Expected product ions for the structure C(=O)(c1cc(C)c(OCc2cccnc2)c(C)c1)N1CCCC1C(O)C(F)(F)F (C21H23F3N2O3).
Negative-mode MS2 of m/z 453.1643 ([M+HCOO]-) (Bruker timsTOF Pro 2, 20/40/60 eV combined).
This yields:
337.1551 100 | 148.0524 57 | 120.0575 43 | 453.1613 15 | 245.1056 13 | 149.9967 6
